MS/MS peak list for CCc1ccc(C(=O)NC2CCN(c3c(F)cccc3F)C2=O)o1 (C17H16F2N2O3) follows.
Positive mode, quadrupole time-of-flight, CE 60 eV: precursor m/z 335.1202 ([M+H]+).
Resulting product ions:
123.045:100.0; 140.031:25.1 (C7H4F2N+); 142.047:15.6 (C7H6F2N+); 108.021:6.8; 95.030:6.0 (C6H4F+); 120.025:5.6 (C7H3FN+); 148.057:3.6; 148.031:3.5; 168.063:2.6 (C9H8F2N+); 80.026:2.4 (C5H4O+)
CCS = 176.5
